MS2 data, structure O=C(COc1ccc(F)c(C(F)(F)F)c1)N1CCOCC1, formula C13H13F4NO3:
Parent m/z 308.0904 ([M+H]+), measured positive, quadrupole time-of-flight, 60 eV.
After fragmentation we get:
68.995 29 CF3+
70.066 33 C4H8N+
72.045 119 C3H6NO+
86.024 23 C3H4NO2+
86.060 174 C4H8NO+
95.029 40 C6H4F+
98.061 31 C5H8NO+
100.075 87 C5H10NO+
113.020 64
128.071 42 C6H10NO2+
141.025 35
143.012 122
145.026 347 C7H4F3+
163.017 999 C7H3F4+
191.021 31
CCS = 168.4
